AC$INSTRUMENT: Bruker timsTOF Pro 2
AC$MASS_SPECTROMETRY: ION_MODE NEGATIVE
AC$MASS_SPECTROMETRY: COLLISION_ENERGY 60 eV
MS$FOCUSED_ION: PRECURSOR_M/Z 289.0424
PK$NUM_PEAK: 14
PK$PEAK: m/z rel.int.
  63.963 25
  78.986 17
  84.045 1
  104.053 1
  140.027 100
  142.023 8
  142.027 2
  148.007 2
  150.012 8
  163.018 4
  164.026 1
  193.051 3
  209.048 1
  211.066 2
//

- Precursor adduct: [M-H]-
- Any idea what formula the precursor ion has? C11H14ClN2O3S-
- Note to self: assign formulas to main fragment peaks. 163.018 C4H7N2O3S-; 150.012 C8H5ClN-; 140.027 C7H7ClN-; 78.986 CH3O2S-; 63.963 O2S-
- Which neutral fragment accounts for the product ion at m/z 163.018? C7H7Cl
- So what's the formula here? C11H15ClN2O3S
- RDBE: 5
- Assigned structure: Cc1cc(Cl)ccc1NC(=O)CN(C)S(C)(=O)=O
